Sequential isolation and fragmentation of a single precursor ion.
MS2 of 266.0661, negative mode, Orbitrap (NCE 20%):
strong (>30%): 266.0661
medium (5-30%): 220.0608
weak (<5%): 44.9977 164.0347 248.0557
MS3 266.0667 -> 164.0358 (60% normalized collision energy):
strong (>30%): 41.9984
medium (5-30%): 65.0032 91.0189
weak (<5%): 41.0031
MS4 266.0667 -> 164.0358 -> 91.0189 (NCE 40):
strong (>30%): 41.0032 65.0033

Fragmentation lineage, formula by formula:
C12H12NO6- -(C4H6O3)-> C8H6NO3- -(C2H3NO2)-> C6H3O-
In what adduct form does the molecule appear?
[M-H]-
Elemental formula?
C12H13NO6
Which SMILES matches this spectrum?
c1cc2c(cc1C(=O)NCC(C)(O)C(=O)O)OCO2
